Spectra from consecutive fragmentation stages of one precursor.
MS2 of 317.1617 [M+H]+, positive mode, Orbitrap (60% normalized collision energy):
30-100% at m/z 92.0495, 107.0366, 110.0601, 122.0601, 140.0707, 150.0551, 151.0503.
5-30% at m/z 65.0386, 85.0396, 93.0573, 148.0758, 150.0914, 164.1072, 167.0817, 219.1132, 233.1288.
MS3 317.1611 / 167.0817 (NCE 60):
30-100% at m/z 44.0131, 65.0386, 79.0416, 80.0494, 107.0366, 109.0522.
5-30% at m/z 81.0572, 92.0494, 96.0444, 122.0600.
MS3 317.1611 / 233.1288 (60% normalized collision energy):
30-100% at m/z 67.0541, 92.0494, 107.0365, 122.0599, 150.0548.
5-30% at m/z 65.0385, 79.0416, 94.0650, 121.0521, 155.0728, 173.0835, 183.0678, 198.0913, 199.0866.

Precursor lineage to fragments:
C16H21N4O3+, minus C8H10N2O gives C8H11N2O2+
C16H21N4O3+, minus C3H4N2O gives C13H17N2O2+
Q: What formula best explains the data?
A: C16H20N4O3
Q: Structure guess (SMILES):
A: COc1cncc(C(=O)NC2CCCC2Oc2cn[nH]c2)c1C
